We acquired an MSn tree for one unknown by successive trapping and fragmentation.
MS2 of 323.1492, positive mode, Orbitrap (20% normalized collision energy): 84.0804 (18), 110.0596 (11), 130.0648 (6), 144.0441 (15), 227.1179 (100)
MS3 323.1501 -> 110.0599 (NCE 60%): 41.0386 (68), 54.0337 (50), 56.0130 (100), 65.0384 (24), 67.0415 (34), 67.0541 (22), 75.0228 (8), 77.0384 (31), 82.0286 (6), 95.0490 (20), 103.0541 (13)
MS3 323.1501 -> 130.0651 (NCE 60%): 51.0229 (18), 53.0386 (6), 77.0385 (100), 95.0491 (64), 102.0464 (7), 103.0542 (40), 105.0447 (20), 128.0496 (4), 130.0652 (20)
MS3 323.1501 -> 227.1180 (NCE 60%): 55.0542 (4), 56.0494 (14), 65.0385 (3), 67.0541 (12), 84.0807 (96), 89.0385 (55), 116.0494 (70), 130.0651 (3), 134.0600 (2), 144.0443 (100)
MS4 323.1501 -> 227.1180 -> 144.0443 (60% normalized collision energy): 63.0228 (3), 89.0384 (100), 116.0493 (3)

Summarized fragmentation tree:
C18H19N4O2+ -(C12H11N3O)-> C6H8NO+
C18H19N4O2+ -(C4H4N2O)-> C14H15N2O+ -(C5H9N)-> C9H6NO+
Which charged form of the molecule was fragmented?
[M+H]+
Assigned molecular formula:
C18H18N4O2
Output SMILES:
O=C(c1cc2ccccc2[nH]1)N1CCCC(Oc2cnccn2)C1
